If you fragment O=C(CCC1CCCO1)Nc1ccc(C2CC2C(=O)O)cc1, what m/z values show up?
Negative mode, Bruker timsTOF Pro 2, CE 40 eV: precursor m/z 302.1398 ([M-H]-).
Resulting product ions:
strong (>30%): 130.065 131.074 132.083 158.059 256.134 258.151
medium (5-30%): 116.049 202.123 257.143
weak (<5%): 107.051
Ion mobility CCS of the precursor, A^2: 184.1
